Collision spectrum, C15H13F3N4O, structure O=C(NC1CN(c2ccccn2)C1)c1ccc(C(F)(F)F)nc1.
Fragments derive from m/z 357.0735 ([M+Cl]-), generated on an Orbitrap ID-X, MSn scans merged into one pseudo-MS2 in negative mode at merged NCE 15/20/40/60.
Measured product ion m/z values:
146.0222   1.00 = C6H3F3N-; 321.0965   0.46 = C15H12F3N4O-; 215.0436   0.41 = C9H6F3N2O-; 68.9957   0.13 = CF3-; 41.9983   0.05 = CNO-; 76.0192   0.05 = C5H2N-; 188.0328   0.03 = C8H5F3NO-; 357.0737   0.03
